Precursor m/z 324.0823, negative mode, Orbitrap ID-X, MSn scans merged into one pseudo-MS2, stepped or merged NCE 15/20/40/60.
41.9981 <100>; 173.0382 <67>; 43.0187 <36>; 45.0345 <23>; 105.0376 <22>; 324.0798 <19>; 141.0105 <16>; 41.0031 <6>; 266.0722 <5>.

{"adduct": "[M-H]-", "candidate_formulas": "C14H16FN3O3S (-0.2 ppm), C10H15N9S2 (+1.2 ppm), C8H19Cl2F2N5O2 (+3.7 ppm); 33 CHNOPSFCl formulas within 5 ppm", "formula": "C14H16FN3O3S", "fragments": "173.0382 C6H9N2O2S-, 43.0187 C2H3O-, 41.9981 CNO-", "diagnostic_ions": "41.9981 = cyanate", "groups": "amide, thioether, benzene ring, aryl fluoride", "smiles": "CCOCCSc1nnc(CNC(=O)c2ccc(F)cc2)o1"}
